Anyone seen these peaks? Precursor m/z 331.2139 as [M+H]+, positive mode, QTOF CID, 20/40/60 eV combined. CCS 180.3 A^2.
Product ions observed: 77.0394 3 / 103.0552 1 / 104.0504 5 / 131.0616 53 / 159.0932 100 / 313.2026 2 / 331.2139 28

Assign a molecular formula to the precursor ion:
C18H27N4O2+
Product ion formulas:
159.0932 C10H11N2+, 131.0616 C8H7N2+, 104.0504 C7H6N+, 77.0394 C6H5+
The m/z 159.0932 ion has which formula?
C10H11N2+
Single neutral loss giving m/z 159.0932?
C8H16N2O2
What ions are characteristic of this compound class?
77.0394 = phenyl
So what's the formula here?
C18H26N4O2
Unsaturation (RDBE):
8
SMILES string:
c12ccccc1c(CN1CCCC(O)(CC(=O)NC)C1)nn2CC
What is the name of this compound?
2-{1-[(1-ethyl-1H-indazol-3-yl)methyl]-3-hydroxypiperidin-3-yl}-N-methylacetamide
